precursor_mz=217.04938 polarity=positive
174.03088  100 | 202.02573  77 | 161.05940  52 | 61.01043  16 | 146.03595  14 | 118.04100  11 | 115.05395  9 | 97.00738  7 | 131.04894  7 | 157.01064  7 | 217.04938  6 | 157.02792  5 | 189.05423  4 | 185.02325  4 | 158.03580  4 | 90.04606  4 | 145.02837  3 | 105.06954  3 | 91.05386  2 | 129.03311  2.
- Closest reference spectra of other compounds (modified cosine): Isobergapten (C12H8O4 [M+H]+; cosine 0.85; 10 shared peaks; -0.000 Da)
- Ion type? [M+H]+
- Formulas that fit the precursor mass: C12H8O4 (-0.7 ppm), C7H9ClN4O2 (+3.2 ppm), C6H9N4O3P (+4.1 ppm), C5H14ClN2O3P (-4.4 ppm); 5 CHNOPSFCl formulas within 5 ppm
- Which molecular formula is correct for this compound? C12H8O4
- What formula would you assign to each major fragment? 202.02573 C11H6O4+, 174.03088 C10H6O3+, 157.02792 C10H5O2+
- Which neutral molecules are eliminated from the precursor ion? CH3 (a methyl radical) to 202.02573
- Class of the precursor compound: Coumarins and derivatives / Furanocoumarins
- SMILES: o1ccc2cc3ccc(=O)oc3c(OC)c12
- Identified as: methoxsalen
- Which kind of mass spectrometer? Orbitrap ID-X
- Which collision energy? 45% (normalized)
